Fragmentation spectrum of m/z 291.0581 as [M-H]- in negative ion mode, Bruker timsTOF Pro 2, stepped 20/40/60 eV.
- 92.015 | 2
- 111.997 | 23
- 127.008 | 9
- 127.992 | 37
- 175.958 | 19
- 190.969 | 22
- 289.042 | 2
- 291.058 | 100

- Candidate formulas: C10H9FN8S (-0.4 ppm), C11H17ClN2O3S (+1.8 ppm), C16H14ClFO2 (-4.3 ppm), C13H15ClF2O3 (-8.2 ppm); 55 CHNOPSFCl formulas within 10 ppm
- Predicted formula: C11H17ClN2O3S
- Precursor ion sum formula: C11H16ClN2O3S-
- Fragmentation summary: 190.969 C5H4ClN2O2S-; 175.958 C5H3ClNO2S-; 111.997 C5H3ClN-
- Present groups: alcohol; sulfonamide; pyridine; aryl chloride
- Top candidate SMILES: CC(CC)C(CO)NS(=O)(=O)c1cncc(Cl)c1
